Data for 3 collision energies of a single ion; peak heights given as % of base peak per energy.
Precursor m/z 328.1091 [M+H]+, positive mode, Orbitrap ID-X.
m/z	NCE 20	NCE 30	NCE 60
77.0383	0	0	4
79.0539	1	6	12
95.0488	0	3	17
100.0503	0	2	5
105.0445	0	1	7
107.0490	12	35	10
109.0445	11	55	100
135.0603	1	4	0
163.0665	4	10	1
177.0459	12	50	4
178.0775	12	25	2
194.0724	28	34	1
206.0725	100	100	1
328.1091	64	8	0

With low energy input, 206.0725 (C10H9FN3O+) is the prominent product ion; with high energy input, 109.0445 (C7H6F+) is.
What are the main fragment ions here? 206.0725 C10H9FN3O+, 194.0724 C9H9FN3O+, 178.0775 C9H9FN3+, 177.0459 C9H6FN2O+, 109.0445 C7H6F+, 107.0490 C7H7O+, 95.0488 C6H7O+, 79.0539 C6H7+
What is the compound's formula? C17H14FN3O3
Compound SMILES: O=C(COc1ccccc1)Nc1nnc(Cc2ccc(F)cc2)o1
